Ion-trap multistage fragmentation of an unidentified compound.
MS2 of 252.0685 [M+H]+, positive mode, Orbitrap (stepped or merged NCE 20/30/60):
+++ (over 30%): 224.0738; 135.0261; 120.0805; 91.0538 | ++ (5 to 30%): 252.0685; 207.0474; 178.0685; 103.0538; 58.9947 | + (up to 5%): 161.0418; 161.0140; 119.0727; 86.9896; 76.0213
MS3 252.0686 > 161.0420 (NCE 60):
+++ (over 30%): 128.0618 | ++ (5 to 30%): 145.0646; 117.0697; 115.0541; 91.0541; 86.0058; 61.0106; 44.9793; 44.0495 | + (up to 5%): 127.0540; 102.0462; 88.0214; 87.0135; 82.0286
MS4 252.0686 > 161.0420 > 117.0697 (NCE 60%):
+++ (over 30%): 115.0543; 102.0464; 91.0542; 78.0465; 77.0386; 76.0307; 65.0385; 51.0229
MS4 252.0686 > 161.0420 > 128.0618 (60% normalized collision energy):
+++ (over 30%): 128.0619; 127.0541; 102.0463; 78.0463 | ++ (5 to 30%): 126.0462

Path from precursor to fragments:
C12H14NO3S+ -(C2H5NO3)-> C10H9S+ -(CS)-> C9H9+
C12H14NO3S+ -(C2H5NO3)-> C10H9S+ -(HS)-> C10H8+
FORMULA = C12H13NO3S
SMILES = O=C(O)C1CSC(Cc2ccccc2)C(=O)N1
NAME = 6-benzyl-5-oxothiomorpholine-3-carboxylic acid
